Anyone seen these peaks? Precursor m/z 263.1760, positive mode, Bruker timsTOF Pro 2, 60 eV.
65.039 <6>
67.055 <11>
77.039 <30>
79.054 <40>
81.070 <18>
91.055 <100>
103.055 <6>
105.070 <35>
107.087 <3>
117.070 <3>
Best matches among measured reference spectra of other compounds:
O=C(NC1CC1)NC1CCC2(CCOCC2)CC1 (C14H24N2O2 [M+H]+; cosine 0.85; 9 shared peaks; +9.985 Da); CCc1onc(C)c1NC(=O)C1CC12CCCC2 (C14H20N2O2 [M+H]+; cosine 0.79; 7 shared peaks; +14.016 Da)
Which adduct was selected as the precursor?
[M+H]+
Q: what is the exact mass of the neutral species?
262.1681
Possible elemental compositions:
C12H23FN2O3 (-2.1 ppm), C15H22N2O2 (+2.3 ppm), C13H27O3P (-4.0 ppm), C8H19FN8O (+8.2 ppm); 7 CHNOPSFCl formulas within 10 ppm
Elemental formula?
C15H22N2O2
Peak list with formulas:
105.070 C8H9+, 91.055 C7H7+, 79.054 C6H7+
Which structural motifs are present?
amide
Assigned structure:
Cc1conc1CNC(=O)C1CC1C1CCCCC1
